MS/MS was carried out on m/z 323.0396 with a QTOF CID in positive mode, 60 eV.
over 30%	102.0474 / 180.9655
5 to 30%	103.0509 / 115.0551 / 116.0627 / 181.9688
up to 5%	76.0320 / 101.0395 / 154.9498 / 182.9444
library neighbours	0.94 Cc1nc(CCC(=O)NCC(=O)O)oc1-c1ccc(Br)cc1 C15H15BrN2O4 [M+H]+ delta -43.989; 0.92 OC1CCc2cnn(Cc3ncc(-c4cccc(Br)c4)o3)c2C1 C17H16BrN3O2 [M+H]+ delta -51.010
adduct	[M+H]+
formula	C14H15BrN2O2
name	3-[5-(4-bromophenyl)-4-methyl-1,3-oxazol-2-yl]-N-methylpropanamide
smiles	c1(-c2ccc(Br)cc2)oc(CCC(=O)NC)nc1C
